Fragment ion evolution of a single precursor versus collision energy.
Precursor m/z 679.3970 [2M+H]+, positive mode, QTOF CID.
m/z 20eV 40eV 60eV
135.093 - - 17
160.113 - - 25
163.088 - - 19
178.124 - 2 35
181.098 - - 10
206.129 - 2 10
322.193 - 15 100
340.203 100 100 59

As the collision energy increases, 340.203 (C20H26N3O2+) gives way to 322.193 (C20H24N3O+) as the dominant ion.
formula	C20H25N3O2
smiles	CC1(c2ccccc2)CN(C(=O)Cc2n[nH]c3c2CCCC3)CCO1
